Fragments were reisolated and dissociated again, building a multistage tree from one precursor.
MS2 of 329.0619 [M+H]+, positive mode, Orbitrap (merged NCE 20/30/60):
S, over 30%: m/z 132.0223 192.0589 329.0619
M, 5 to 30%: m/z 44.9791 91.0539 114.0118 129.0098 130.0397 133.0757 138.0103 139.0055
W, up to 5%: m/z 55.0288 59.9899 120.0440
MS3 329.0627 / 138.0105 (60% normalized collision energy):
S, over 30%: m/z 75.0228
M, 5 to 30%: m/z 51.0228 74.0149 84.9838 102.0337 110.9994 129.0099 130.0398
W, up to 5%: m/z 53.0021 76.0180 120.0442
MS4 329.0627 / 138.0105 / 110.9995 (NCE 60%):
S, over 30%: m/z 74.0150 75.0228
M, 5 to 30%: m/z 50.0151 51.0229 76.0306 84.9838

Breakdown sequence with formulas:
C16H14ClN4S+, minus C9H9N3S gives C7H5ClN+, minus CHN gives C6H4Cl+
Predicted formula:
C16H13ClN4S
Putative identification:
3-benzyl-6-(2-chlorophenyl)-5,6-dihydro[1,2,4]triazolo[3,4-b][1,3,4]thiadiazole
Structure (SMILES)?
Clc1ccccc1C1Nn2c(Cc3ccccc3)nnc2S1
